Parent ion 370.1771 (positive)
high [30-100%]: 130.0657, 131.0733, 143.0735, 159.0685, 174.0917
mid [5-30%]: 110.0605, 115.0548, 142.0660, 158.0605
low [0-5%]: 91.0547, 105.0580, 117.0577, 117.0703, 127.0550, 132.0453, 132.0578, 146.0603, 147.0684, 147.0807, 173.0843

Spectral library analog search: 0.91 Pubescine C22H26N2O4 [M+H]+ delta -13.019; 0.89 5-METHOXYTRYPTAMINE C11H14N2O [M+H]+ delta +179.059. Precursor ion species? [M+H]+. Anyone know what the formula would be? C20H23N3O4. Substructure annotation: methoxy; urea; benzene ring; indole. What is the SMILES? COCOc1ccc(NC(=O)NCCc2c[nH]c3ccc(OC)cc23)cc1. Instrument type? Bruker timsTOF Pro 2. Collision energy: 60 eV. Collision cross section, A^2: 189.8.
